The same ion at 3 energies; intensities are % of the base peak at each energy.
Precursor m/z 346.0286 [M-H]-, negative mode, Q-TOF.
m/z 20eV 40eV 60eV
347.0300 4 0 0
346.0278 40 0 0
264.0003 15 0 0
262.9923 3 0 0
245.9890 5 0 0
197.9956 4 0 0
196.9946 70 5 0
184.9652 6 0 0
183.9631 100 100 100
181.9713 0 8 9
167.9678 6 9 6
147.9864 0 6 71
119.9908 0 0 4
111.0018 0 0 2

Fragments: 264.0003 C11H7ClN3OS-; 183.9631 C7H3ClNOS-; 147.9864 C7H2NOS-
Formula: C13H10ClN7OS
Smiles: Cn1nnnc1Sc1ccc(Cl)cc1NC(=O)c1cnccn1
